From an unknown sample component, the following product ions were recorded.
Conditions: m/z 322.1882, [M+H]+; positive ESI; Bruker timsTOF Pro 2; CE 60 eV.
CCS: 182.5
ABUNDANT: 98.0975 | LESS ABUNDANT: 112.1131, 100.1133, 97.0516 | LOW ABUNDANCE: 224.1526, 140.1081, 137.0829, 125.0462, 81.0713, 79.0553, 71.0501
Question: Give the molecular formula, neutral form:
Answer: C15H23N5O3
Question: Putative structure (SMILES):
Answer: O=C(Nc1ncn(CC(=O)N2CCCCCC2)n1)C1CCCO1
